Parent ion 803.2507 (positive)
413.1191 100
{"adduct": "[2M+Na]+", "neutral_mass": "390.1304", "formula": "C19H17F3N4O2", "instrument": "Bruker timsTOF Pro 2", "collision_energy": "20 eV", "ccs": "259.3"}
